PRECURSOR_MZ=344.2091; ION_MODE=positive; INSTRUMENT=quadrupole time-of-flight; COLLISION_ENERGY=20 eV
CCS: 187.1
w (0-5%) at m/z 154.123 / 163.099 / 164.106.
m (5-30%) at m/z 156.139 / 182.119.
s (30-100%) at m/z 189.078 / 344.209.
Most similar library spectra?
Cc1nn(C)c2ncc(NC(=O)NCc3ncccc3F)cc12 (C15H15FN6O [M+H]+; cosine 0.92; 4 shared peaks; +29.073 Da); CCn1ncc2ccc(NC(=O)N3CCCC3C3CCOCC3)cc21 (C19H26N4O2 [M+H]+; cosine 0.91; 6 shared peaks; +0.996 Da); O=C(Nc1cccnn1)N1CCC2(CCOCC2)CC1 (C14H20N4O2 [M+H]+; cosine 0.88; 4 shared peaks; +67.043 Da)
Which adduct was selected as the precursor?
[M+H]+
Possible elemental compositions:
C18H25N5O2 (+2.9 ppm), C13H26ClN9 (+5.4 ppm), C15H31F2NO3S (+7.4 ppm); 27 CHNOPSFCl formulas within 10 ppm
Top-ranked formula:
C18H25N5O2
Count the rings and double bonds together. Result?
9
Report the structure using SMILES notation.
Cc1nn(C)c2ncc(NC(=O)N3CCCC3C3CCOCC3)cc12
